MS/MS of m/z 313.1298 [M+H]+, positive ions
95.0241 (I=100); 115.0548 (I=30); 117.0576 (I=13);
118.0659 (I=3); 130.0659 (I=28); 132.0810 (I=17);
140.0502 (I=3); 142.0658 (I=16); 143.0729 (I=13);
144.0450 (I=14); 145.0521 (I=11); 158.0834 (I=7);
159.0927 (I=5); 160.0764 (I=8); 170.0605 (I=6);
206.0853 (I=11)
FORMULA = C16H16N4O3
FRAGMENTS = 160.0764 C10H10NO+, 143.0729 C10H9N+, 142.0658 C10H8N+, 132.0810 C9H10N+, 130.0659 C9H8N+, 117.0576 C8H7N+, 115.0548 C9H7+, 95.0241 C4H3N2O+
DIAGNOSTIC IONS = 159.0927 = tryptophan immonium, 130.0659 = indolylmethyl (quinolinium)
GROUPS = ester, amide, methoxy, benzene ring, indole, pyrazole
SMILES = [nH]1ccc(C(=O)NC(Cc2c[nH]c3ccccc23)C(=O)OC)n1
INSTRUMENT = Bruker timsTOF Pro 2
COLLISION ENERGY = 60 eV
CCS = 166.6
